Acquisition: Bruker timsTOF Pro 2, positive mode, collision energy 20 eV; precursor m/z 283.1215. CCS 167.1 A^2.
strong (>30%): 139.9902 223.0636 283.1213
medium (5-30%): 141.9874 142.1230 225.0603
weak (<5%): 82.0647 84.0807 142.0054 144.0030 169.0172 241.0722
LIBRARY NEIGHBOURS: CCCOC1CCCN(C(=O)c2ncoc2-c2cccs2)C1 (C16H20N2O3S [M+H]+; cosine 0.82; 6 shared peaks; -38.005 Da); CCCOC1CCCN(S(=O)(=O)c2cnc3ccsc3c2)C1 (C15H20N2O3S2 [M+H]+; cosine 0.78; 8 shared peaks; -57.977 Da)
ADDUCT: [M+H]+
NEUTRAL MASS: 282.1135
FORMULA: C14H19ClN2O2
PRECURSOR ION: C14H20ClN2O2+
FRAGMENTS: 223.0636 C11H12ClN2O+; 142.1230 C8H16NO+; 142.0054 C6H5ClNO+; 139.9902 C6H3ClNO+
SMILES: CCCOC1CCCN(C(=O)c2cncc(Cl)c2)C1
